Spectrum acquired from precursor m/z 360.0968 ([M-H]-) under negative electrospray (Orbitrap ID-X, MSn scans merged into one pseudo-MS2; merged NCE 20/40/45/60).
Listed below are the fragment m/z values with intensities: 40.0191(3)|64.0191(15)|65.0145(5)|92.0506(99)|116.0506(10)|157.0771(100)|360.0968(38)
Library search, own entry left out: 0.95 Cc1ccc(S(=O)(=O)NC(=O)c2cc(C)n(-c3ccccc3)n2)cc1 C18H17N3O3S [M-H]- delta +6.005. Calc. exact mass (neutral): 361.1038. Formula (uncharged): C18H14F3N3O2. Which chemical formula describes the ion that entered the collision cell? C18H13F3N3O2-. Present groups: amide, benzene ring, pyrazole, aryl fluoride. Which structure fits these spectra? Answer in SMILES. Cc1cc(C(=O)Nc2ccc(OC(F)F)c(F)c2)nn1-c1ccccc1.
